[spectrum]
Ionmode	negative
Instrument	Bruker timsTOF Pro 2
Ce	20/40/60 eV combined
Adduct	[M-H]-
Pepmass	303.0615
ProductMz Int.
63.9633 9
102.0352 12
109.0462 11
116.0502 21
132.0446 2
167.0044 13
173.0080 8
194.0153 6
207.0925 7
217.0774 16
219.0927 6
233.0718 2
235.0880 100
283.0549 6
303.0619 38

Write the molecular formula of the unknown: C15H13FN2O2S. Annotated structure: N#Cc1cccc(CNS(=O)(=O)Cc2ccccc2F)c1.
